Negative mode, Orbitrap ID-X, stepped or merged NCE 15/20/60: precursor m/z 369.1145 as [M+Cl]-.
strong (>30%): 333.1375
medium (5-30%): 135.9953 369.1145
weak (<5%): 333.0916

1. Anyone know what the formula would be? C18H23ClN2O2
2. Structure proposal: Clc1cc(C(=O)NC2CCOC(C(CC)CC)C2)ccc1C#N
